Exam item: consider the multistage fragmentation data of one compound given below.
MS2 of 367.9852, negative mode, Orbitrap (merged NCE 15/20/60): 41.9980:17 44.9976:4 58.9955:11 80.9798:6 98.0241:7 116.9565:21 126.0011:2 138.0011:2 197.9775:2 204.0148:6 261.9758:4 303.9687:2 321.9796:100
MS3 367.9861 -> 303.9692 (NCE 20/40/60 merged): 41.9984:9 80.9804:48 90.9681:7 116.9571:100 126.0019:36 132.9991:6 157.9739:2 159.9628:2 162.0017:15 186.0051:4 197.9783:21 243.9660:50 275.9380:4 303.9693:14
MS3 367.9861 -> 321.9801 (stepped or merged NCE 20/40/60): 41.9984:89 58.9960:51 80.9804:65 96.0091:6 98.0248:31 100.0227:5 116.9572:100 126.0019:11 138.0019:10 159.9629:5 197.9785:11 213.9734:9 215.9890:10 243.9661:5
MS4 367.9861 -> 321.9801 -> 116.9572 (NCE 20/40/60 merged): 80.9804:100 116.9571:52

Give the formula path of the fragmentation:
C12H15ClNO4S3- -(CH4O3)-> C11H11ClNOS3-
C12H15ClNO4S3- -(CH2O2)-> C11H13ClNO2S3- -(C7H11NO2S2)-> C4H2ClS-
{"adduct": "[M+HCOO]-", "formula": "C11H14ClNO2S3", "smiles": "O=C(NCC1(O)CSCCSC1)c1ccc(Cl)s1"}
